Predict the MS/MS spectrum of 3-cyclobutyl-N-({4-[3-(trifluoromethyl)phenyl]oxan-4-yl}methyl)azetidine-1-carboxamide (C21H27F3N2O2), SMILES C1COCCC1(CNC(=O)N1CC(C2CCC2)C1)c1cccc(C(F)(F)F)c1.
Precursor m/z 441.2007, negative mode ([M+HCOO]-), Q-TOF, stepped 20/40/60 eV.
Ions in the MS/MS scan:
DOMINANT: [229.0848 395.1938]
INTERMEDIATE: [179.0694 209.0773]
MINOR: [171.0421 179.0653 187.0571 197.0581 227.0720 227.0814 398.1781 441.1955]
